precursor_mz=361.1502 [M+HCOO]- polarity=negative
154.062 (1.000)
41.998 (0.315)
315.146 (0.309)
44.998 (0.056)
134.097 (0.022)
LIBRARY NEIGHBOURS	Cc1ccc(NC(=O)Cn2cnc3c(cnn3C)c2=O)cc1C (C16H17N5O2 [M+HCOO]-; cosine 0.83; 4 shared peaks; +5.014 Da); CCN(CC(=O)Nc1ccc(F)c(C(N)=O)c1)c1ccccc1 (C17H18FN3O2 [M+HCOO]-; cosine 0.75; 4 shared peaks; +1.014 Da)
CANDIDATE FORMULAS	C16H23ClF2N2 (+0.7 ppm), C9H25FN6OS2 (+1.5 ppm), C16H20N4O3 (-4.9 ppm); 20 CHNOPSFCl formulas within 5 ppm
FORMULA	C16H20N4O3
FRAGMENTS	315.146 C16H19N4O3-, 154.062 C6H8N3O2-, 41.998 CNO-
SMILES	n1(C)cc(CNC(=O)Nc2ccc(CC)c(C)c2)c(=O)[nH]c1=O
INSTRUMENT	Orbitrap ID-X
COLLISION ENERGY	stepped or merged NCE 15/20/60
